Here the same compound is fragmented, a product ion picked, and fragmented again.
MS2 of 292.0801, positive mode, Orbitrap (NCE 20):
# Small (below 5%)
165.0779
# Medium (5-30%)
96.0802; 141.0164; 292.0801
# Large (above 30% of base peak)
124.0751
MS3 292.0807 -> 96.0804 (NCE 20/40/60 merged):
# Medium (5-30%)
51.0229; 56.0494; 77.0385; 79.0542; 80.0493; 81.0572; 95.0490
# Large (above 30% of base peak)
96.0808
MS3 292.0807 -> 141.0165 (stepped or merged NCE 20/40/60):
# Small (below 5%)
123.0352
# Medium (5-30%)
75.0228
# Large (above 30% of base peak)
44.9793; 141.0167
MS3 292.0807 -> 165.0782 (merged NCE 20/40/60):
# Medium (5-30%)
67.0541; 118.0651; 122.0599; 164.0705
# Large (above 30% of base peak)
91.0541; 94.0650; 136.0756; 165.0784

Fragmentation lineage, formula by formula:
C15H15FNO2S+ -(C9H5FO2S)-> C6H10N+
C15H15FNO2S+ -(C8H9NO2)-> C7H6FS+
C15H15FNO2S+ -(C6H4FS)-> C9H11NO2+
1. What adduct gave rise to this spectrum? [M+H-H2O]+
2. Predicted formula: C15H16FNO3S
3. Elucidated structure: N(CC(C)(O)c1ccco1)C(=O)CSc1ccc(F)cc1
